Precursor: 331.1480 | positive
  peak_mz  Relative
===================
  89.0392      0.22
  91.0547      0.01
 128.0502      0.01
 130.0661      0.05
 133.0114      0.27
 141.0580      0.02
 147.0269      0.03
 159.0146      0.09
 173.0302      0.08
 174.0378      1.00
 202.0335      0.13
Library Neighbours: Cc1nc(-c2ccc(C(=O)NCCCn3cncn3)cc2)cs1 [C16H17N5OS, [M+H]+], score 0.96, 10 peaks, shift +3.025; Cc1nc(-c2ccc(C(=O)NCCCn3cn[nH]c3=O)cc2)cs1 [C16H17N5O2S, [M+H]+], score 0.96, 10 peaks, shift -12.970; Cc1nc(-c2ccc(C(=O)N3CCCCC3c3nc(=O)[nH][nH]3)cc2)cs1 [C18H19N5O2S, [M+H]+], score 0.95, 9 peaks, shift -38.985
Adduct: [M+H]+
Formula: C18H22N2O2S
Fragments: 202.0335 C11H8NOS+, 174.0378 C10H8NS+, 173.0302 C10H7NS+, 159.0146 C9H5NS+, 130.0661 C9H8N+, 89.0392 C7H5+
Smiles: Cc1nc(-c2ccc(C(=O)N3CCCCCC3CO)cc2)cs1
Instrument: Bruker timsTOF Pro 2
Collision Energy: 60 eV
Ccs: 183.3
